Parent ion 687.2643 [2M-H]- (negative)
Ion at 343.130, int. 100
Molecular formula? C18H20N2O5
Instrument: Bruker timsTOF Pro 2
CE: 20 eV
